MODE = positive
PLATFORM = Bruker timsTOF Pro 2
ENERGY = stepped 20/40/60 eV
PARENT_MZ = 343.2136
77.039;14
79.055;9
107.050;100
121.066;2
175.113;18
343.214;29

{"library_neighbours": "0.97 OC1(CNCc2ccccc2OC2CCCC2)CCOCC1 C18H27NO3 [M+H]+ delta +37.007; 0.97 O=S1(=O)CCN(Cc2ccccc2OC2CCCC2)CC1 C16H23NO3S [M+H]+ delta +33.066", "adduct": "[M+H]+", "neutral_mass": "342.2056", "formula": "C19H26N4O2", "precursor_ion": "C19H27N4O2+", "fragments": "175.113 C12H15O+, 107.050 C7H7O+, 79.055 C6H7+, 77.039 C6H5+", "smiles": "OC1(Cn2ccnn2)CCN(Cc2ccccc2OC2CCCC2)C1", "name": "1-{[2-(cyclopentyloxy)phenyl]methyl}-3-[(1H-1,2,3-triazol-1-yl)methyl]pyrrolidin-3-ol"}
